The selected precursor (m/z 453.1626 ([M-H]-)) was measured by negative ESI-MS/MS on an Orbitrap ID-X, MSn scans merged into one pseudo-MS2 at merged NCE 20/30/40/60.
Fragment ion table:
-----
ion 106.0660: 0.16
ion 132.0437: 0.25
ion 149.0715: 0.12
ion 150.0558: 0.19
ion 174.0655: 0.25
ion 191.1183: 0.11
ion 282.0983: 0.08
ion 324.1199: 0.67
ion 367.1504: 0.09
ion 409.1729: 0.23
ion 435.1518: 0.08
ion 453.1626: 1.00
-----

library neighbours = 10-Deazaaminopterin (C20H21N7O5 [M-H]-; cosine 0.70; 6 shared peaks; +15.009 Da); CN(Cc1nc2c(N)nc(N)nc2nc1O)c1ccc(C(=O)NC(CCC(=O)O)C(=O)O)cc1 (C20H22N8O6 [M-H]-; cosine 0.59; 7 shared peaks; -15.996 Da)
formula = C20H22N8O5
fragments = 409.1729 C19H21N8O3-; 174.0655 C7H6N6-; 150.0558 C8H8NO2-; 149.0715 C8H9N2O-; 106.0660 C7H8N-
class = Organic acids and derivatives > Carboxylic acids and derivatives > Amino acids, peptides, and analogues
name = methotrexate
smiles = c1nc2nc(N)nc(N)c2nc1CN(C)c1ccc(C(=O)NC(CCC(=O)O)C(=O)O)cc1
